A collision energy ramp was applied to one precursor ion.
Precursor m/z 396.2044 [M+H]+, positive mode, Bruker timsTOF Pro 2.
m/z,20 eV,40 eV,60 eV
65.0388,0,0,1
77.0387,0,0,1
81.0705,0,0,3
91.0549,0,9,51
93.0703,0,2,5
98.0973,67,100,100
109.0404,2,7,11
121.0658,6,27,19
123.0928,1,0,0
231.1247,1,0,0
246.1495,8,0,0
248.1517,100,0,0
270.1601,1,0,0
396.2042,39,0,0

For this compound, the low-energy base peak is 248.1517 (C12H18N5O+) and the high-energy base peak is 98.0973 (C6H12N+).
Note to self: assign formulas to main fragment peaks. 248.1517 C12H18N5O+; 121.0658 C8H9O+; 109.0404 C5H5N2O+; 98.0973 C6H12N+; 91.0549 C7H7+. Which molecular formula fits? C21H25N5O3. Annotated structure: COc1ccccc1CC(=O)N1CCCCCC1c1noc(-c2cnn(C)c2)n1.
